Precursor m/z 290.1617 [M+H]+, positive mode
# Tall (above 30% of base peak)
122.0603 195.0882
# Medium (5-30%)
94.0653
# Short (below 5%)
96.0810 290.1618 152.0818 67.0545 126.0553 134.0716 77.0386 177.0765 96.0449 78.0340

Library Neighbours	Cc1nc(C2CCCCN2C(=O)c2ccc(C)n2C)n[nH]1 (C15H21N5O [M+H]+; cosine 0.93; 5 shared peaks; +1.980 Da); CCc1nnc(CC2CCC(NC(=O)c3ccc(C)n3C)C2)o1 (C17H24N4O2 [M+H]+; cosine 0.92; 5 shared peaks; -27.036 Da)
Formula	C14H19N5O2
Fragments	195.0882 C8H11N4O2+; 152.0818 C7H10N3O+; 122.0603 C7H8NO+; 96.0810 C6H10N+; 94.0653 C6H8N+
Smiles	Cc1ccc(C(=O)NCC2CCOC2c2ncn[nH]2)n1C
Instrument	Bruker timsTOF Pro 2
Collision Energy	stepped 20/40/60 eV
Ccs	168.7
